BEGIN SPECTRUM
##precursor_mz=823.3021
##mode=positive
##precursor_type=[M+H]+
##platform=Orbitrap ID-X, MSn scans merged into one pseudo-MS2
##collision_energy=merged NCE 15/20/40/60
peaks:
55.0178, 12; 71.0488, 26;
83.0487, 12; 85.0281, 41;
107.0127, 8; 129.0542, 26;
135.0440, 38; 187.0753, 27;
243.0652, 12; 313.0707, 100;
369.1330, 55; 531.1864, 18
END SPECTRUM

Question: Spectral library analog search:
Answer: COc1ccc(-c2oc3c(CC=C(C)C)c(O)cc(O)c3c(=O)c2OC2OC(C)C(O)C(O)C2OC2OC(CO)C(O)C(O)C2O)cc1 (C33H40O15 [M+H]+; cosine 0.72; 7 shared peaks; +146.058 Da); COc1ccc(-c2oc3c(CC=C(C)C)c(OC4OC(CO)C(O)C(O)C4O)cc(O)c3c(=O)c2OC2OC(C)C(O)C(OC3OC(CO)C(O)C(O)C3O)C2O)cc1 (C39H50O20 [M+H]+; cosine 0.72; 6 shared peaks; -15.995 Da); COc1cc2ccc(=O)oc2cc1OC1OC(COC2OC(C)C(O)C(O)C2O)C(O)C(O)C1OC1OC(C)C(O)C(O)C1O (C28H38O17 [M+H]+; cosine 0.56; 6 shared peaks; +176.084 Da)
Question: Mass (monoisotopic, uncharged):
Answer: 822.2946
Question: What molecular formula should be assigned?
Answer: C39H50O19
Question: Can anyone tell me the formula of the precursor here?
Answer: C39H51O19+
Question: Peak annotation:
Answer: 369.1330 C21H21O6+; 135.0440 C8H7O2+; 129.0542 C6H9O3+; 85.0281 C4H5O2+; 71.0488 C4H7O+
Question: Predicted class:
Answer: Flavonoid glycosides
Question: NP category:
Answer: Shikimates and Phenylpropanoids / Flavonoids
Question: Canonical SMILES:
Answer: COc1ccc(-c2oc3c(CC=C(C)C)c(OC4OC(CO)C(O)C(O)C4O)cc(O)c3c(=O)c2OC2OC(C)C(O)C(O)C2OC2OC(C)C(O)C(O)C2O)cc1
Question: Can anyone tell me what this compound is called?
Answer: Epimedin C
